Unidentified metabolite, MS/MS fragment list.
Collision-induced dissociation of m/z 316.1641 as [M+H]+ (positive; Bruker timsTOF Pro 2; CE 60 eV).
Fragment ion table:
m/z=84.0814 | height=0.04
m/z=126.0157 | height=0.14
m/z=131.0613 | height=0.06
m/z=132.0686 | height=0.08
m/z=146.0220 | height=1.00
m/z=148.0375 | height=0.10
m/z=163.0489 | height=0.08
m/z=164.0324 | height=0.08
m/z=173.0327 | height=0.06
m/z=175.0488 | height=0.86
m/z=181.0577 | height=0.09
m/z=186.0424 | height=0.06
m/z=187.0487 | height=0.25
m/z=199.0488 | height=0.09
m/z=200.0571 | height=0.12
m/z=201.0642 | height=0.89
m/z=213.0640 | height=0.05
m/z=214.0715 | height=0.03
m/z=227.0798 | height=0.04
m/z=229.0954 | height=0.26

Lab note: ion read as [M+H]+, so M = 316.1641 - 1.0073 = 315.1568 Da.
Accurate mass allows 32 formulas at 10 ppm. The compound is C15H20F3N3O (+3.1 ppm, 6 rings plus double bonds).
With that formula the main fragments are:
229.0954 C11H12F3N2+, loss of C4H9NO
201.0642 C9H8F3N2+, loss of C6H13NO
187.0487 C8H6F3N2+, loss of C7H15NO
175.0488 C7H6F3N2+, loss of C8H15NO
146.0220 C6H3F3N+, loss of C9H18N2O
Matched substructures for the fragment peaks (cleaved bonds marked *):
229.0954 *C1CCCN(c2cc(C(F)(F)F)ccn2)C1
146.0220 *c1cc(C(F)(F)F)ccn1
Confirmed: CC(C)C(=O)NC1CCCN(c2cc(C(F)(F)F)ccn2)C1 (C15H20F3N3O).
